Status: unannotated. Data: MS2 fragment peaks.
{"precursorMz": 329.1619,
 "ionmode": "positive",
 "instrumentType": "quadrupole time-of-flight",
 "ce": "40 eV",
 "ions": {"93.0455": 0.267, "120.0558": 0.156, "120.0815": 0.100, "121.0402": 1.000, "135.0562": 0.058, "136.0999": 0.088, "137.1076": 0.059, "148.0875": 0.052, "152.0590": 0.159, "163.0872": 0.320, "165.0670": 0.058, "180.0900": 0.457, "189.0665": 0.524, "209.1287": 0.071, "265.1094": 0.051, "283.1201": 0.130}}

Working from [M+H]+: M = 329.1619 - 1.0073 = 328.1546 Da.
There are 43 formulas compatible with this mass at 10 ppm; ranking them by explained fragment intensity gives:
C12H21ClN8O +5.9 ppm, 100%
C11H21N8O2P +6.4 ppm, 100%
C17H20N4O3 +3.3 ppm, 99%
Parsimony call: C17H20N4O3 (+3.3 ppm, RDBE 10) beats C12H21ClN8O, which covers the fragments equally but needs more heteroatom kinds.
Fragments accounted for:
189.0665 C10H9N2O2+, loss of C7H12N2O
180.0900 C9H12N2O2+, loss of C8H9N2O
163.0872 C9H11N2O+, loss of C8H10N2O2
121.0402 C6H5N2O+, loss of C11H16N2O2
93.0455 C5H5N2+, loss of C12H16N2O3
Which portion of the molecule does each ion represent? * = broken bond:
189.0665 *C(=O)Nc1cc(C(*)=O)ccc1NCC
121.0402 *C(=O)Cc1cncnc1
93.0455 *Cc1cncnc1
Structure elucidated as CCNc1ccc(C(=O)OCC)cc1NC(=O)Cc1cncnc1; its formula is C17H20N4O3.
